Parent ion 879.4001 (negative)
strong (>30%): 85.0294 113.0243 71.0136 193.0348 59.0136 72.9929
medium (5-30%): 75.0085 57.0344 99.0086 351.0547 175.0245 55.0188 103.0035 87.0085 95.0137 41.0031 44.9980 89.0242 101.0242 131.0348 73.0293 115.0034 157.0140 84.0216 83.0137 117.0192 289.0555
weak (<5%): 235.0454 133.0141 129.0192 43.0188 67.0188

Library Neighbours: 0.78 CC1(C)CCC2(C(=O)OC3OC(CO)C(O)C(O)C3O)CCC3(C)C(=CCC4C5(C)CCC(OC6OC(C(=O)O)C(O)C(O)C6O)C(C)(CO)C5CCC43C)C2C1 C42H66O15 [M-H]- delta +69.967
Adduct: [M-H]-
Formula: C44H64O18
Precursor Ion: C44H63O18-
Diagnostic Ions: 175.0245 = glucuronate minus water, 113.0243 = hexuronic-acid or hexose ring fragment, 59.0136 = acetate or sugar cross-ring ion
Class: Lipids and lipid-like molecules > Prenol lipids > Terpene glycosides
Np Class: Terpenoids / Triterpenoids
Name: 22-Acetoxyglycyrrhizin
Smiles: C1(O)C(C(=O)O)OC(OC2CCC3(C)C(CCC4(C)C3C(=O)C=C3C5CC(C)(C(=O)O)CC(OC(C)=O)C5(C)CCC34C)C2(C)C)C(OC2OC(C(=O)O)C(O)C(O)C2O)C1O
Instrument: Orbitrap ID-X, MSn scans merged into one pseudo-MS2
Collision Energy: stepped or merged NCE 20/40/45/60
